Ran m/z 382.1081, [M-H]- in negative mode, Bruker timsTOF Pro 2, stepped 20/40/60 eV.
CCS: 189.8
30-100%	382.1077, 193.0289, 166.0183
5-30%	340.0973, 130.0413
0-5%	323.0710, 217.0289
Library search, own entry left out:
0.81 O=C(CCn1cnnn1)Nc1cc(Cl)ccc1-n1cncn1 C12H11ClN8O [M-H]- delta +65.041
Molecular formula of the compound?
C19H18ClN5O2
Which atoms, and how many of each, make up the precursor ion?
C19H17ClN5O2-
Assigned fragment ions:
340.0973 C17H15ClN5O-; 217.0289 C10H6ClN4-; 193.0289 C8H6ClN4-
Parent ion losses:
C2H2O (ketene) to 340.0973
Putative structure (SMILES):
c1cc(Cl)cc(NC(=O)CC(NC(C)=O)c2ccccc2)c1-n1cncn1
